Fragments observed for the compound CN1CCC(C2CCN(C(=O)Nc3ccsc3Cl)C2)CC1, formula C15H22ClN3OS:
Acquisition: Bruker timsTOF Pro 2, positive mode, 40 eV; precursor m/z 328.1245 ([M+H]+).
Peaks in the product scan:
98.097:3 138.128:4 152.144:18 167.154:3 169.170:15 195.149:100 328.125:2
Collision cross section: 170.2
